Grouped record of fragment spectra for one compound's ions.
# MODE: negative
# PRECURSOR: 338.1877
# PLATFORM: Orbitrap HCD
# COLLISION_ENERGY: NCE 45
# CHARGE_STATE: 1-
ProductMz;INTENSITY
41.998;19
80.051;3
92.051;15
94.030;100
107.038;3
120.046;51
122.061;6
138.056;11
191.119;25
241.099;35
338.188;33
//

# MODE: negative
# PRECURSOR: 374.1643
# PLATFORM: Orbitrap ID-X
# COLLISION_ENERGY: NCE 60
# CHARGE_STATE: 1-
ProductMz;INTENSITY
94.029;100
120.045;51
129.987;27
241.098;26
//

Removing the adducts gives 339.1950 from 338.1877 as [M-H]-, 339.1949 from 374.1643 as [M+Cl]-.
Formula	C20H25N3O2
Fragments	from the [M-H]- precursor, 241.099 C14H13N2O2-, 191.119 C11H15N2O-, 120.046 C7H6NO-, 94.030 C5H4NO-, 41.998 CNO-
Smiles	CCc1ccc(NC(=O)c2ccc(=O)n(CCN3CCCC3)c2)cc1
Name	N-(4-ETHYLPHENYL)-6-OXO-1-[2-(PYRROLIDIN-1-YL)ETHYL]-1,6-DIHYDROPYRIDINE-3-CARBOXAMIDE
